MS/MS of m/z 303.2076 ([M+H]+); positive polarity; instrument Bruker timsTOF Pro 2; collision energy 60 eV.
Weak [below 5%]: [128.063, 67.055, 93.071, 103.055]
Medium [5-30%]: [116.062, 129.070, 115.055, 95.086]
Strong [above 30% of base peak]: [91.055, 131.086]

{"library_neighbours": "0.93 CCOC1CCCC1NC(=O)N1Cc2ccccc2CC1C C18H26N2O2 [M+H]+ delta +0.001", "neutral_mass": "302.1994", "formula": "C18H26N2O2", "smiles": "O=C(NC1CCC(CO)CC1)NC1CCc2ccccc2C1", "name": "3-[(1r,4r)-4-(hydroxymethyl)cyclohexyl]-1-(1,2,3,4-tetrahydronaphthalen-2-yl)urea"}
